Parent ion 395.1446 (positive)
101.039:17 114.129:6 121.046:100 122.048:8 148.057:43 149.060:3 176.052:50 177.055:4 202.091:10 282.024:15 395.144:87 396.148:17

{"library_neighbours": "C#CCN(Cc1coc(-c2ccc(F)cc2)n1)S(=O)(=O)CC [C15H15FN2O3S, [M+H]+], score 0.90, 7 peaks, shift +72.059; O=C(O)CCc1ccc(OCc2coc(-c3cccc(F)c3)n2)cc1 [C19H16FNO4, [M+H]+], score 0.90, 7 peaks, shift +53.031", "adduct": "[M+H]+", "neutral_mass": "394.1363", "candidate_formulas": "C19H21ClF2N4O (+0.3 ppm), C11H23Cl2F3N8 (-0.4 ppm), C19H23FN2O4S (+2.7 ppm), C11H19F5N6O4 (-3.7 ppm); 153 CHNOPSFCl formulas within 10 ppm", "formula": "C19H23FN2O4S", "fragments": "282.024 C12H9FNO4S+, 176.052 C10H7FNO+, 148.057 C9H7FN+, 114.129 C7H16N+", "name": "1-(2-ethylpiperidin-1-yl)-2-{[2-(3-fluorophenyl)-1,3-oxazol-4-yl]methanesulfonyl}ethan-1-one", "smiles": "C(C)C1CCCCN1C(=O)CS(=O)(=O)Cc1coc(-c2cccc(F)c2)n1", "instrument": "Bruker timsTOF Pro 2", "collision_energy": "20/40/60 eV combined", "ccs": "189.5"}
